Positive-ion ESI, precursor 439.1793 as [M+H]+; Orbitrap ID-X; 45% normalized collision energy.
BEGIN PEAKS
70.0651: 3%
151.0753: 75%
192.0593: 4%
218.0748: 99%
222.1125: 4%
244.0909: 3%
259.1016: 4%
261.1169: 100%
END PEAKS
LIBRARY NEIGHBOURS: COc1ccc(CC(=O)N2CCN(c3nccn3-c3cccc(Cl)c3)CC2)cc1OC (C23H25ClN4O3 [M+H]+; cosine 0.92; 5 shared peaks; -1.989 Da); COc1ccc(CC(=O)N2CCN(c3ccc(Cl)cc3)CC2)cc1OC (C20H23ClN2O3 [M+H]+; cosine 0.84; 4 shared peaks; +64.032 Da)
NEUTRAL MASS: 438.1726
CANDIDATE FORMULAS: C23H26N4O3S (-1.2 ppm), C25H27ClF4 (-3.9 ppm), C13H21F3N10O4 (+4.8 ppm), C23H31FO3S2 (+4.9 ppm); 101 CHNOPSFCl formulas within 5 ppm
FORMULA: C23H26N4O3S
SMILES: COc1ccc(CC(=O)N2CCN(c3ccc(-c4nc(C)cs4)cn3)CC2)cc1OC
NAME: 2-(3,4-DIMETHOXYPHENYL)-1-{4-[5-(4-METHYL-1,3-THIAZOL-2-YL)PYRIDIN-2-YL]PIPERAZIN-1-YL}ETHAN-1-ONE
